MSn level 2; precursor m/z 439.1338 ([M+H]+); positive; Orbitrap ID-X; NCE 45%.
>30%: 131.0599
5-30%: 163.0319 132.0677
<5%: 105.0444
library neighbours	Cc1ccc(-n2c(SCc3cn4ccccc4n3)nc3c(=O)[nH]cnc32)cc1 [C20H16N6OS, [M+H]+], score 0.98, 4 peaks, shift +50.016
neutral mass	438.1263
candidate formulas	C24H18N6OS (+0.6 ppm), C29H20F2S (+2.6 ppm), C17H21F3N2O8 (+3.5 ppm); 134 CHNOPSFCl formulas within 5 ppm
formula	C24H18N6OS
fragments	163.0319 C8H7N2S+; 132.0677 C8H8N2+; 131.0599 C8H7N2+
smiles	COc1ccc(-c2nc3ccccc3c3nnc(SCc4cn5ccccc5n4)n23)cc1
name	3-[({IMIDAZO[1,2-A]PYRIDIN-2-YL}METHYL)SULFANYL]-5-(4-METHOXYPHENYL)-[1,2,4]TRIAZOLO[4,3-C]QUINAZOLINE
